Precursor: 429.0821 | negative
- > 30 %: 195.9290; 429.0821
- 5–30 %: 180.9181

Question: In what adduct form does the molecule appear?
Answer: [M-H]-
Question: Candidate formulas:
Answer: C17H23ClN4O3S2 (-1.5 ppm), C10H19F5N6O3S2 (+3.2 ppm), C22H22O5S2 (-3.5 ppm), C14H15F5N4O6 (-4.2 ppm), C20H22ClF2O4P (-4.3 ppm); 162 CHNOPSFCl formulas within 5 ppm
Question: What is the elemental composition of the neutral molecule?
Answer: C17H23ClN4O3S2
Question: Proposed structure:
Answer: Cc1cc(NC(=O)C2CCN(S(=O)(=O)c3ccc(Cl)s3)CC2)n(C(C)C)n1
Question: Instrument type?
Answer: Orbitrap ID-X
Question: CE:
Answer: 20% (normalized)
